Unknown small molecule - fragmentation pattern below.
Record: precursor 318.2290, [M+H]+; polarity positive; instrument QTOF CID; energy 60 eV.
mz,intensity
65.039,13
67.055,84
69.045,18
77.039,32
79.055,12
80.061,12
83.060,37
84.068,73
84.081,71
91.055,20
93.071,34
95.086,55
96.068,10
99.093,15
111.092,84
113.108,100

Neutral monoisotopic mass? 317.2216. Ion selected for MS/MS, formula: C17H28N5O+. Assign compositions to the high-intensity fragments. 113.108 C6H13N2+, 111.092 C6H11N2+, 84.081 C5H10N+, 84.068 C4H8N2+, 67.055 C5H7+. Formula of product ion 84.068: C4H8N2+. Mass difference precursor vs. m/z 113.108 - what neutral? C11H15N3O. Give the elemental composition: C17H27N5O. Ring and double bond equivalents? 7. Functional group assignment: tertiary amine; urea; piperazine; imidazole. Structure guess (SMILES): CCN1CCN(C(=O)NC(C2CC2)C2CC2)CC1c1ncc[nH]1.
